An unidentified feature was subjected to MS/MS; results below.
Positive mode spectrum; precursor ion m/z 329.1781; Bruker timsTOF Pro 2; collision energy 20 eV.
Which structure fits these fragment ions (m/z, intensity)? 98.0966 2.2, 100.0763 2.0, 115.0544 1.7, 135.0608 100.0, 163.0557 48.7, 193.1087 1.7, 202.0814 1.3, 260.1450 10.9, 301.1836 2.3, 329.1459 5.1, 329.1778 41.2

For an [M+H]+ ion, the uncharged species has mass 329.1781 - 1.0073 = 328.1708 Da.
Formula: C18H21FN4O, +2.7 ppm, RDBE 10 (one of 39 candidates at 10 ppm).
With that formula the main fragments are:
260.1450 C16H19FNO+, loss of C2H3N3
163.0557 C10H8FO+, loss of C8H14N4
135.0608 C9H8F+, loss of C9H14N4O
Identified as O=C(N1CCC(Cn2cncn2)CC1)C1(c2ccccc2F)CC1 (molecular formula C18H21FN4O).
